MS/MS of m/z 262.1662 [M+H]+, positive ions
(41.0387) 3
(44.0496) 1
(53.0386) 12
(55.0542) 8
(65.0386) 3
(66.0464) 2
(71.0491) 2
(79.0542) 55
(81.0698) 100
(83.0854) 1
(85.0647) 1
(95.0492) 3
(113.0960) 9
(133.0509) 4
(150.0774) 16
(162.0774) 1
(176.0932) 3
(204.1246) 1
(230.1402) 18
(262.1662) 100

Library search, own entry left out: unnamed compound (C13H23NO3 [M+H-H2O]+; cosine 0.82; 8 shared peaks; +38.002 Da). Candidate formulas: C13H19N5O (-0.1 ppm), C13H27NS2 (+1.7 ppm), C10H20FN5O2 (-4.5 ppm), C8H19F4N5 (+4.8 ppm), C12H23NO5 (+5.0 ppm). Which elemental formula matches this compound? C13H19N5O. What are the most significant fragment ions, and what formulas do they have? 230.1402 C12H16N5+; 150.0774 C6H8N5+; 81.0698 C6H9+; 79.0542 C6H7+; 53.0386 C4H5+. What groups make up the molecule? methoxy, pyrazole, pyrimidine. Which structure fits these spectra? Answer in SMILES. c12ncnc(NC3CC(OC)C3(C)C)c1cnn2C. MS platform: Orbitrap ID-X. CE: merged NCE 20/30/45/60.
